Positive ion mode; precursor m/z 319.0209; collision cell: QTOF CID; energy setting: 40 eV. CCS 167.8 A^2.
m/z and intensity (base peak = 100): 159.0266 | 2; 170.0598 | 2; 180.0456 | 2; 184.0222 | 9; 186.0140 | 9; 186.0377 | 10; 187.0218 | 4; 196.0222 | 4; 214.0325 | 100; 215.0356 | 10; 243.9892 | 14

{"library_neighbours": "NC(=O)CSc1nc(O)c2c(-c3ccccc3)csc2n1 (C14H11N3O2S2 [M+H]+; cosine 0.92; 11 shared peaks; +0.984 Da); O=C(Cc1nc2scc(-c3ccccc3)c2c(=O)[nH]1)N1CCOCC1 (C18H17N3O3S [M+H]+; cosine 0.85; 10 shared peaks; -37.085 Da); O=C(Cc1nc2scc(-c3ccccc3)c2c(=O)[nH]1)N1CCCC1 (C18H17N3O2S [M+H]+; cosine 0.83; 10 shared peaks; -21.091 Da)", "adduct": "[M+H]+", "neutral_mass": "318.0133", "candidate_formulas": "C14H10N2O3S2 (+1.1 ppm), C11H8F2N2O5S (+4.5 ppm), C10H6N8OS2 (+9.5 ppm); 93 CHNOPSFCl formulas within 10 ppm", "formula": "C14H10N2O3S2", "smiles": "O=C(O)CSc1nc(O)c2c(-c3ccccc3)csc2n1", "name": "2-({4-hydroxy-5-phenylthieno[2,3-d]pyrimidin-2-yl}sulfanyl)acetic acid"}
